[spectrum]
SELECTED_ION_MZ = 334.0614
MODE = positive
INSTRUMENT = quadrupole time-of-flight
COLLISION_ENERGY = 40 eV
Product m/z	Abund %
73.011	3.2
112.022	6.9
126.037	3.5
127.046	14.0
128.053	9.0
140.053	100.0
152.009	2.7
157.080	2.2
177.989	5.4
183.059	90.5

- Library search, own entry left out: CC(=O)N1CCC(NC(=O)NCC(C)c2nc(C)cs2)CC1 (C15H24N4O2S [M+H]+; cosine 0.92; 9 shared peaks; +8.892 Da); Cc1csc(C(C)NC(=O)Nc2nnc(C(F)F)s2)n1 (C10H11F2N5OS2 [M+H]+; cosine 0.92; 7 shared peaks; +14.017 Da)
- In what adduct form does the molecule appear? [M+H]+
- Formula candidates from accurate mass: C8H14F2N3O7P (+1.1 ppm), C11H13F2N5OS2 (+3.5 ppm), C14H12FN5S2 (+6.9 ppm), C12H14F2N3O2PS (+8.7 ppm); 87 CHNOPSFCl formulas within 10 ppm
- Formula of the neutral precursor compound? C11H13F2N5OS2
- Ion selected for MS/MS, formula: C11H14F2N5OS2+
- MS2 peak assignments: 183.059 C8H11N2OS+; 177.989 C4H2F2N3OS+; 140.053 C7H10NS+; 128.053 C6H10NS+; 126.037 C6H8NS+
- Compound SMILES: Cc1cnc(C(C)CNC(=O)Nc2nnc(C(F)F)s2)s1
- Name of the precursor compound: 3-[5-(difluoromethyl)-1,3,4-thiadiazol-2-yl]-1-[2-(5-methyl-1,3-thiazol-2-yl)propyl]urea
